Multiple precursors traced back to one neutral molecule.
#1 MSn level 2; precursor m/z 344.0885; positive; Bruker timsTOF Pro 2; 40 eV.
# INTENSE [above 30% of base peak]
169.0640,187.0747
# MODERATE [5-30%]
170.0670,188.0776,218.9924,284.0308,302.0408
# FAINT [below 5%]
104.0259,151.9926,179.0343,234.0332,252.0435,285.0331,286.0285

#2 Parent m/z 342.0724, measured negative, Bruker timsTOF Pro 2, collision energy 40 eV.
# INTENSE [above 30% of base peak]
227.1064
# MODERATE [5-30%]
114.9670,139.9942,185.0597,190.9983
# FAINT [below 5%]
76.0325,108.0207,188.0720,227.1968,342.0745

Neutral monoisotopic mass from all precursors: 343.0812 from 344.0885 as [M+H]+; 343.0797 from 342.0724 as [M-H]-.
Formula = C14H15F2N3O3S
Fragments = from the [M+H]+ precursor, 302.0408 C11H10F2N3O3S+, 284.0308 C11H8F2N3O2S+, 234.0332 C10H8N3O2S+, 218.9924 C8H5F2O3S+
Name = 4-difluoromethanesulfonyl-N-[1-(propan-2-yl)-1H-pyrazol-5-yl]benzamide
Smiles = S(=O)(=O)(c1ccc(C(=O)Nc2ccnn2C(C)C)cc1)C(F)F
